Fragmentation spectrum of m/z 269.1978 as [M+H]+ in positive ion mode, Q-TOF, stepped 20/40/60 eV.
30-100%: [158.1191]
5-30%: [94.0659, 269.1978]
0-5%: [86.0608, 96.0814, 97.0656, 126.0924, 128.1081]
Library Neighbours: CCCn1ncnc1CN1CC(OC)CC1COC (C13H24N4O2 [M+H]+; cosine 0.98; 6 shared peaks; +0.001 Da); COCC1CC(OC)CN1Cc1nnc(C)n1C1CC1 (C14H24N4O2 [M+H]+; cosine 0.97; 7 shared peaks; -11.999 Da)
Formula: C13H24N4O2
Groups: methoxy, tertiary amine, pyrrolidine
Smiles: CCn1c(C)nnc1CN1CC(OC)CC1COC
